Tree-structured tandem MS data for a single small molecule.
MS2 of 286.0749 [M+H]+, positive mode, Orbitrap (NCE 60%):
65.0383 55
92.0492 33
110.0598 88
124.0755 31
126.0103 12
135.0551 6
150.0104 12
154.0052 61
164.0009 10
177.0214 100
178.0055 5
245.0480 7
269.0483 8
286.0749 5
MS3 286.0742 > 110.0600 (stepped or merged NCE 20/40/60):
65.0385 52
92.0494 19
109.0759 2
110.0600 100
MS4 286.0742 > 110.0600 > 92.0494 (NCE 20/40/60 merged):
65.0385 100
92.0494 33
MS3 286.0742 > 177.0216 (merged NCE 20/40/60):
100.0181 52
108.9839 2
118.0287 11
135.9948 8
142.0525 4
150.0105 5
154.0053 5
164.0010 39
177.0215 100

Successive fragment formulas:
C15H13ClN3O+ -(C6H7NO)-> C9H6ClN2+
Q: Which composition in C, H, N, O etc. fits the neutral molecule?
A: C15H12ClN3O
Q: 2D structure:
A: Cc1ccc(-n2c(C)nc3cc(Cl)ccc3c2=O)nc1
